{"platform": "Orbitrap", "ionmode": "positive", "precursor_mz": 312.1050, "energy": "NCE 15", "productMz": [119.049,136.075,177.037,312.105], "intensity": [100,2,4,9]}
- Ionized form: [M+H]+
- Give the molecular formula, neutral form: C18H17NO2S
- Which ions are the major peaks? 177.037 C10H9OS+; 119.049 C8H7O+
- Compute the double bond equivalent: 11
- Structural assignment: Cc1ccccc1C(=O)NCCc1ccc(-c2ccoc2)s1
